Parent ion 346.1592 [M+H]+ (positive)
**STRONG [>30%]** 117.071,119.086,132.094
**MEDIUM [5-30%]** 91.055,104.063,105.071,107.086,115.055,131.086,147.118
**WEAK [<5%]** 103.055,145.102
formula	C18H23N3O2S
fragments	132.094 C10H12+, 119.086 C9H11+, 117.071 C9H9+
diagnostic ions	91.055 = benzyl/tropylium
groups	lactam, thioether, benzene ring
smiles	CC(C)(C)c1ccc(CSc2nnc(CN3CCCC3=O)o2)cc1
instrument	Bruker timsTOF Pro 2
collision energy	60 eV
ccs	191.2
